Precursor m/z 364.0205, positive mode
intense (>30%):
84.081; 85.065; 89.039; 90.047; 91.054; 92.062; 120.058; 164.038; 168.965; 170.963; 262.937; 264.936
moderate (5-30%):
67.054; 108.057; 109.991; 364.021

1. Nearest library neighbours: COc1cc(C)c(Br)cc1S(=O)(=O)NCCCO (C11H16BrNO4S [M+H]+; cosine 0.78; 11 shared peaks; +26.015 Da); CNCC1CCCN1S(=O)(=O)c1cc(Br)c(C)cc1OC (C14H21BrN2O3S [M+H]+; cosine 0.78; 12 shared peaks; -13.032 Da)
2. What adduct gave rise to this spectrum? [M+H]+
3. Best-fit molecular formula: C13H18BrNO4S
4. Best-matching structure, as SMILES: COc1cc(C)c(Br)cc1S(=O)(=O)NCC1CCCO1
5. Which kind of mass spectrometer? Bruker timsTOF Pro 2
6. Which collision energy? stepped 20/40/60 eV
7. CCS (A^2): 170.8
